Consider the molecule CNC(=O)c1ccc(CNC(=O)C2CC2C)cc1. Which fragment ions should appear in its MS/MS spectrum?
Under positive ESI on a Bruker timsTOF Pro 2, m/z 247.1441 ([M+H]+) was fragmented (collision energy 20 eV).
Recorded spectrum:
s above 30% of base peak	148.076
m 5-30%	83.049 120.081 136.076 216.102 247.144
w below 5%	190.123
